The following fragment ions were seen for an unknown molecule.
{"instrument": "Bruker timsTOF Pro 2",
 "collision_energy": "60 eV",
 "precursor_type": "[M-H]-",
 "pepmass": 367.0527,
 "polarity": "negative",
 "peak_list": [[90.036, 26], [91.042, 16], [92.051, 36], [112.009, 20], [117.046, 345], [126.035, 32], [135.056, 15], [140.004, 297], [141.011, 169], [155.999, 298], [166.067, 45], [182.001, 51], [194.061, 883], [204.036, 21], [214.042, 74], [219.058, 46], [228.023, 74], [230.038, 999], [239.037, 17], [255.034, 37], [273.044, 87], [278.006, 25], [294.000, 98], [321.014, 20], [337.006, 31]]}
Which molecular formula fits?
C16H17ClN2O4S
Structural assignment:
CCOc1cc(C)c(Cl)cc1S(=O)(=O)Nc1ccccc1C(N)=O
Compound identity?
2-(5-chloro-2-ethoxy-4-methylbenzenesulfonamido)benzamide
